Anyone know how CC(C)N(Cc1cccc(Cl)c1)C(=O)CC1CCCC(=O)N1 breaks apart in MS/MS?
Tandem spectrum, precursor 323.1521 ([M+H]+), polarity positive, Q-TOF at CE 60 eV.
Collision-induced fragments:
   Ion m/z   Relative annotation
   70.0654        115     C4H8N+
   89.0389        160      C7H5+
   98.0603        391    C5H8NO+
   98.9999         72
  125.0159        999    C7H6Cl+
